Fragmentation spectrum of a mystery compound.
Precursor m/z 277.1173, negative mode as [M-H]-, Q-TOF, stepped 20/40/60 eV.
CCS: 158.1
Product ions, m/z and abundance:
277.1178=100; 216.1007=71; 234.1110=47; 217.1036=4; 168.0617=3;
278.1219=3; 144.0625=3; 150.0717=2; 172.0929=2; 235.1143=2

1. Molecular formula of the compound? C12H17F3N2O2
2. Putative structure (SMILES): NC(=O)CC(=O)NC12CCC(C(F)(F)F)(CC1)CC2
